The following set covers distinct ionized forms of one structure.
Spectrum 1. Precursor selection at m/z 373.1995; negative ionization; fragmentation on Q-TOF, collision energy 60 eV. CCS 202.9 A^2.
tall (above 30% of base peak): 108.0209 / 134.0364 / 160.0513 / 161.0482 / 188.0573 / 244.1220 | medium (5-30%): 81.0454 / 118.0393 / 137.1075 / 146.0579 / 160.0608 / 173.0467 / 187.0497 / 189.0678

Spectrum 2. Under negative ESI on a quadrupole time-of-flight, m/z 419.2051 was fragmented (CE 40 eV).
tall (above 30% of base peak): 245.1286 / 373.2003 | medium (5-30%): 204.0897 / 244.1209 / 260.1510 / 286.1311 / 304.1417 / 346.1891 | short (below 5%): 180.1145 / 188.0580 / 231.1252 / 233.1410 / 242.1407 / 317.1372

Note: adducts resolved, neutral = 374.2068 from 373.1995 as [M-H]-; 374.2069 from 419.2051 as [M+HCOO]-.
1. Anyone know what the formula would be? C18H26N6O3
2. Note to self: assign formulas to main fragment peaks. from the [M-H]- precursor, 244.1220 C12H14N5O-; 188.0573 C8H6N5O-; 161.0482 C7H5N4O-; 160.0513 C8H6N3O-; 108.0209 C4H2N3O-
3. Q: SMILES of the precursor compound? Cc1nn(C(C)(C)C)cc1C(=O)Nc1cnn(CC(=O)N2CCOCC2)c1
